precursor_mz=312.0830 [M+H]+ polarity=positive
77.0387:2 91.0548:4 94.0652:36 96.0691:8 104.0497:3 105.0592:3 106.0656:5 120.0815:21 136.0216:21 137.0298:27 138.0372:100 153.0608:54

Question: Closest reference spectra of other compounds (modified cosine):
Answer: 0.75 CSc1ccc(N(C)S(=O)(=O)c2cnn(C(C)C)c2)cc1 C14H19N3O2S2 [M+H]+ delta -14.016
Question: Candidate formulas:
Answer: C10H13ClF3N5O (-1.1 ppm), C13H17N3O2S2 (-1.6 ppm), C9H13N9S2 (+7.0 ppm), C24H9N (+7.2 ppm), C12H14ClN5O3 (-9.0 ppm); 63 CHNOPSFCl formulas within 10 ppm
Question: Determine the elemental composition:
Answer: C13H17N3O2S2
Question: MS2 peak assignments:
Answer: 153.0608 C8H11NS+, 138.0372 C7H8NS+, 137.0298 C7H7NS+, 136.0216 C7H6NS+, 106.0656 C7H8N+, 96.0691 C5H8N2+, 91.0548 C7H7+
Question: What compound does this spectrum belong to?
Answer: 1-ethyl-N-methyl-N-[2-(methylsulfanyl)phenyl]-1H-pyrazole-4-sulfonamide
Question: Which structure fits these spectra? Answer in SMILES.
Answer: c1ccc(SC)c(N(C)S(=O)(=O)c2cnn(CC)c2)c1
Question: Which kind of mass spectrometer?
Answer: Bruker timsTOF Pro 2
Question: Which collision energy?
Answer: 40 eV
Question: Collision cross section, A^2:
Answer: 168.5
